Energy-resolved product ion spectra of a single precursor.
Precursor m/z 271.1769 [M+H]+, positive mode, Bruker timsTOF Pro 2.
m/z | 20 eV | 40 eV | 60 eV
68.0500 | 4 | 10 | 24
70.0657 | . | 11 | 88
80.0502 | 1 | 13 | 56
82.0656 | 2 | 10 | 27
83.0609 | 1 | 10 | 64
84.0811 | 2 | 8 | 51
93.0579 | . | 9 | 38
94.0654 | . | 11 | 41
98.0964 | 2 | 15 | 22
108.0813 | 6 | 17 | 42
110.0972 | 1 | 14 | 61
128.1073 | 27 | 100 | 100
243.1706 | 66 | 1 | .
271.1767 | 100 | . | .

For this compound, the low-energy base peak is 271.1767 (C12H23N4O3+) and the high-energy base peak is 128.1073 (C7H14NO+).
- Annotate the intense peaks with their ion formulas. 128.1073 C7H14NO+, 110.0972 C7H12N+, 108.0813 C7H10N+, 98.0964 C6H12N+, 94.0654 C6H8N+, 93.0579 C6H7N+, 84.0811 C5H10N+, 82.0656 C5H8N+
- Composition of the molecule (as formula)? C12H22N4O3
- Proposed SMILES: CC1CN(Cc2cn(CC(O)CO)nn2)CC(C)O1
